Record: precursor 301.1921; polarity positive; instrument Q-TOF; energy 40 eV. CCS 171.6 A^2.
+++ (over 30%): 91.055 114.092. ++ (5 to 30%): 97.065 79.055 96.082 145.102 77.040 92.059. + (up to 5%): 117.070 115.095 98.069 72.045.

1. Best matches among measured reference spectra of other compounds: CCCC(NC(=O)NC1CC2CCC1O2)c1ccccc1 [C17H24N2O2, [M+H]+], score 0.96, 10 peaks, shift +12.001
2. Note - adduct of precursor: [M+H]+
3. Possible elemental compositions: C17H29ClO2 (-2.6 ppm), C18H24N2O2 (+3.5 ppm), C13H22F2N6 (-8.6 ppm); 19 CHNOPSFCl formulas within 10 ppm
4. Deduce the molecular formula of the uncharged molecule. C18H24N2O2
5. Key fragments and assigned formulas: 145.102 C11H13+; 114.092 C6H12NO+; 97.065 C6H9O+; 96.082 C6H10N+; 91.055 C7H7+; 79.055 C6H7+; 77.040 C6H5+
6. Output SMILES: O=C(NC1CC2CCC1O2)NC(c1ccccc1)C1CCC1
